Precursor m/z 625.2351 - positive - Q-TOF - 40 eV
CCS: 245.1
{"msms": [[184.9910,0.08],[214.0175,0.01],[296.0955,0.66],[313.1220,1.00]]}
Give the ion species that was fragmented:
[2M+H]+
Neutral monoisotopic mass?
312.1144
Neutral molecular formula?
C14H20N2O4S
Degree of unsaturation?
6
Groups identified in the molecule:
primary amine, sulfonamide, benzene ring, piperidine
Identify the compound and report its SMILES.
CC(N)C1CCCCN1S(=O)(=O)c1ccc2c(c1)OCO2
